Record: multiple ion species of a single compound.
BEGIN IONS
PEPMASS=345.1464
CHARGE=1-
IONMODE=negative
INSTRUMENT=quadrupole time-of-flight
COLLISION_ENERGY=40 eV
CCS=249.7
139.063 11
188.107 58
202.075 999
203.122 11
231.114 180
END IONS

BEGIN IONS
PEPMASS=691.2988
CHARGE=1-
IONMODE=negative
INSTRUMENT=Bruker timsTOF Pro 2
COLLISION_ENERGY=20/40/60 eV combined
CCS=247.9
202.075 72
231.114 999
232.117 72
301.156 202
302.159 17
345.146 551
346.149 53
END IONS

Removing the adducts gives 346.1537 from 345.1464 as [M-H]-, 346.1530 from 691.2988 as [2M-H]-.
1. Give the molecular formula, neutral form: C18H22N2O5
2. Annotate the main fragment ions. from the [2M-H]- precursor, 345.146 C18H21N2O5-, 301.156 C17H21N2O3-, 231.114 C13H15N2O2-, 202.075 C11H10N2O2-
3. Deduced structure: CCC1(c2ccc(NC(=O)C(C)(C)C(=O)O)cc2)CCC(=O)NC1=O
